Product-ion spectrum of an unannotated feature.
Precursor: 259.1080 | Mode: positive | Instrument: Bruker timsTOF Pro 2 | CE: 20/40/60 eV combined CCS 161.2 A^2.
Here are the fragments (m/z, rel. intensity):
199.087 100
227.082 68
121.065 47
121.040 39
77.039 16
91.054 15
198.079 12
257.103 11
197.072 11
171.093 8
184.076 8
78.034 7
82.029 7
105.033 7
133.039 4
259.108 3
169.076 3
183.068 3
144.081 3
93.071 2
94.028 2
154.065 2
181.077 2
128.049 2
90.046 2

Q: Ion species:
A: [M+H]+
Q: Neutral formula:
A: C14H14N2O3
Q: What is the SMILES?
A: COC(C(=O)Nc1cnccc1O)c1ccccc1
